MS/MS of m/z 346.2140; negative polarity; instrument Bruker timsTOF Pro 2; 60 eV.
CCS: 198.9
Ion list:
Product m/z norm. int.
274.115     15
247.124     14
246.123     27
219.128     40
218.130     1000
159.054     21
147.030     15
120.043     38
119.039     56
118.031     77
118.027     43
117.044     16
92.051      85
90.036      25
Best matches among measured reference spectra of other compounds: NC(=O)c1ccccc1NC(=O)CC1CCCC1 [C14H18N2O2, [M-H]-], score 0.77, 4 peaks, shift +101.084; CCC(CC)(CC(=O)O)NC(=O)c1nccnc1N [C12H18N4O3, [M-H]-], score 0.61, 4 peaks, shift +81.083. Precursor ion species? [M-H]-. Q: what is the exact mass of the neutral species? 347.2209. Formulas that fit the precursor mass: C19H29N3O3 (+1.1 ppm), C16H30FN3O4 (-2.2 ppm), C17H26FN7 (-6.0 ppm), C19H32ClF2N (+6.2 ppm); 18 CHNOPSFCl formulas within 10 ppm. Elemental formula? C19H29N3O3. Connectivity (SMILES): CCC(C)C(OC)C(=O)Nc1ccc(C(=O)N2CCN(C)CC2)cc1.
